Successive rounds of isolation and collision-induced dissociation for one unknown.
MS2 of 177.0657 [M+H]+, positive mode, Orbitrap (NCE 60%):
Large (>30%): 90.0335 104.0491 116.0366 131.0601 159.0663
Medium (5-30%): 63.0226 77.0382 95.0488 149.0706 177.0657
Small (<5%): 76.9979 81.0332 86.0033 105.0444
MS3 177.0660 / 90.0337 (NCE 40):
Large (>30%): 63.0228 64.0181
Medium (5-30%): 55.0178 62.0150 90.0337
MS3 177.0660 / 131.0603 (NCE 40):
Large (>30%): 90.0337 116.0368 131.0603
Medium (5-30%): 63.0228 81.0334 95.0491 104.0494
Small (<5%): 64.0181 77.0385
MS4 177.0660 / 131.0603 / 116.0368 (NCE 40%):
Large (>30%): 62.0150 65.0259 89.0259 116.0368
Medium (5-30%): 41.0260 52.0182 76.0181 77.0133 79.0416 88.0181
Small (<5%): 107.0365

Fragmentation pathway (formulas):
C9H9N2O2+, minus CH2O2 gives C8H7N2+, minus CH3 gives C7H4N2+
{"formula": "C9H8N2O2", "smiles": "c1(C(=O)O)cccc2c1ncn2C"}
